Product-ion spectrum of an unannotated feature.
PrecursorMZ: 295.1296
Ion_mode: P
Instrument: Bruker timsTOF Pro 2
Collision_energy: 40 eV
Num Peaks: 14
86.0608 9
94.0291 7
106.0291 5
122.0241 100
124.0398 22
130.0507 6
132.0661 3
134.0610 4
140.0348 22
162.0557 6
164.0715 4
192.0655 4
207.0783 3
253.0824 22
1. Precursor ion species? [M+H]+
2. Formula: C14H18N2O5
3. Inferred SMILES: CC(C)Oc1ccc(C(=O)N2CCOCC2C(=O)O)cn1
4. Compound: 4-[6-(propan-2-yloxy)pyridine-3-carbonyl]morpholine-3-carboxylic acid
